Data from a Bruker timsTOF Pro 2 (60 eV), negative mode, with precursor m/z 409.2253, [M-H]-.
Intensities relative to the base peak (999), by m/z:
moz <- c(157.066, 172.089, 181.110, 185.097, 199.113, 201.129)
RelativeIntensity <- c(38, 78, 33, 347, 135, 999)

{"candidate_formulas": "C10H29F3N10O4 (+0.1 ppm), C16H30N10OS (+0.2 ppm), C23H30N4O3 (+1.9 ppm), C13H31FN10O2S (-2.5 ppm), C23H38O2S2 (+3.1 ppm); 66 CHNOPSFCl formulas within 10 ppm", "formula": "C23H30N4O3", "fragments": "201.129 C14H17O-; 199.113 C14H15O-; 185.097 C13H13O-; 181.110 C8H13N4O-; 157.066 C11H9O-", "rdbe": "11", "groups": "amide, methoxy, benzene ring", "smiles": "COCc1nc2n(n1)CC(NC(=O)C1CC13CCOc1ccc(C(C)C)cc13)CC2"}
